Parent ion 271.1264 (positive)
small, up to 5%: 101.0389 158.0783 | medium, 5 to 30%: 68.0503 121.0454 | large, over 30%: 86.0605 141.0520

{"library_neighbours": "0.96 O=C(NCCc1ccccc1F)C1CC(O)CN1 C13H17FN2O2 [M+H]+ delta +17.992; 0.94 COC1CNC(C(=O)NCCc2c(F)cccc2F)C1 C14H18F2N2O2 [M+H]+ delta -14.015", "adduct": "[M+H]+", "formula": "C13H16F2N2O2", "fragments": "141.0520 C8H7F2+, 86.0605 C4H8NO+, 68.0503 C4H6N+", "groups": "amide; alcohol; secondary amine; benzene ring; pyrrolidine; aryl fluoride", "smiles": "O=C(NCCc1c(F)cccc1F)C1CC(O)CN1", "instrument": "Bruker timsTOF Pro 2", "collision_energy": "40 eV"}
